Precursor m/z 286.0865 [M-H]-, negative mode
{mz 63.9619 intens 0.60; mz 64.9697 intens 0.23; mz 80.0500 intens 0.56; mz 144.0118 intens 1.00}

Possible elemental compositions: C11H17N3O4S (-0.7 ppm), C19H13NO2 (-3.0 ppm), C10H15FN5O2P (-3.4 ppm), C12H18FN3S2 (+4.0 ppm), C13H18ClNO4 (+4.7 ppm); 17 CHNOPSFCl formulas within 5 ppm. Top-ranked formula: C11H17N3O4S. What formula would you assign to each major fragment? 144.0118 C5H6NO2S-; 80.0500 C5H6N-; 63.9619 O2S-. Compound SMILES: CNC(=O)c1cc(S(=O)(=O)N2CC(CO)C2)cn1C. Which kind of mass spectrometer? Orbitrap ID-X. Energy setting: NCE 60%.
